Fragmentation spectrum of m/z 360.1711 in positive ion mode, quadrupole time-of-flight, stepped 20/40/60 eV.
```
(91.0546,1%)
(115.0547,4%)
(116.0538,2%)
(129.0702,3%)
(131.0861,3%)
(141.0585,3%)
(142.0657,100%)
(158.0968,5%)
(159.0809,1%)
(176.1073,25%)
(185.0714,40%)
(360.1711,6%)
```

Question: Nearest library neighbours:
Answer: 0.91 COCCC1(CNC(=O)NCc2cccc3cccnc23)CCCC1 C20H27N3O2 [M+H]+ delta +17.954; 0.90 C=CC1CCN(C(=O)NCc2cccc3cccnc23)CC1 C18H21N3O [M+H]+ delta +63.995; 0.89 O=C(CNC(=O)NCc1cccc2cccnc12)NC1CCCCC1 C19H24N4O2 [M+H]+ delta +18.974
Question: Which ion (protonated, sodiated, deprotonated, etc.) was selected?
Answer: [M+H]+
Question: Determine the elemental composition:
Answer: C22H21N3O2
Question: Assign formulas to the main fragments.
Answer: 185.0714 C11H9N2O+; 176.1073 C11H14NO+; 142.0657 C10H8N+
Question: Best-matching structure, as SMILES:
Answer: O=C(NCc1cccc2cccnc12)N1CCC2(C1)OCc1ccccc12
